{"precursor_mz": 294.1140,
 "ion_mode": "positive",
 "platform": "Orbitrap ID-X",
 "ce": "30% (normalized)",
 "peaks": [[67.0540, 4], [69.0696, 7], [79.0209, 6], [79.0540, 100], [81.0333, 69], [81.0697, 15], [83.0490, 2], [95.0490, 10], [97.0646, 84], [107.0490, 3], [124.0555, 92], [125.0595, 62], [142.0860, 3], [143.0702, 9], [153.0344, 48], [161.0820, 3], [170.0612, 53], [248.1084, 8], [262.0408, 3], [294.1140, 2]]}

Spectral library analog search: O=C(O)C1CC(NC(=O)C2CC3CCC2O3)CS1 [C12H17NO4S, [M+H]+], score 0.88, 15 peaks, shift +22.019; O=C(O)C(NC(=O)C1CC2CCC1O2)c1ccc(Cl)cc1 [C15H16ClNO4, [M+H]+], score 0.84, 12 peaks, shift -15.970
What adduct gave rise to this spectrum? [M+H]+
Molecule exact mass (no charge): 293.1063
Formula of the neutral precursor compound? C15H16FNO4
Elucidated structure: O=C(O)C(NC(=O)C1CC2CCC1O2)c1ccccc1F
